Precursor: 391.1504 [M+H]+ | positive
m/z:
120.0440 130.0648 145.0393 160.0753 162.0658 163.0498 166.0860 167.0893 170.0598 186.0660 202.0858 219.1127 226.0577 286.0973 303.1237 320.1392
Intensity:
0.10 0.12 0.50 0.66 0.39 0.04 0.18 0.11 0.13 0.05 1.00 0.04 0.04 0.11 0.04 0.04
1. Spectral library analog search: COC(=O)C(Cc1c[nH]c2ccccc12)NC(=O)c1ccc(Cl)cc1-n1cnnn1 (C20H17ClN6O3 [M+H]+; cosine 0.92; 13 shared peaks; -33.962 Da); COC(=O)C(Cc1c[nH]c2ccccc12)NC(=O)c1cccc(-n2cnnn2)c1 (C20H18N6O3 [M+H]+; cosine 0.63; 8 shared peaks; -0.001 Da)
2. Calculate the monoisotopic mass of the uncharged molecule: 390.1440
3. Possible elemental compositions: C19H28ClFO3S (-0.1 ppm), C16H22F3N4O2P (-0.3 ppm), C20H18N6O3 (-2.3 ppm), C13H29ClFN4O2PS (+2.5 ppm), C10H19ClF4N10 (+3.2 ppm); 69 CHNOPSFCl formulas within 5 ppm
4. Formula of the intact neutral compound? C20H18N6O3
5. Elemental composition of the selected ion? C20H19N6O3+
6. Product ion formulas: 219.1127 C12H15N2O2+; 202.0858 C12H12NO2+; 170.0598 C11H8NO+; 166.0860 C9H12NO2+; 160.0753 C10H10NO+; 130.0648 C9H8N+; 120.0440 C7H6NO+
7. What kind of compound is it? Benzenoids > Benzene and substituted derivatives
8. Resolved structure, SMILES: c1ccc2c(CC(NC(=O)c3ccccc3-n3cnnn3)C(=O)OC)c[nH]c2c1
9. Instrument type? Orbitrap ID-X
10. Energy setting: NCE 20
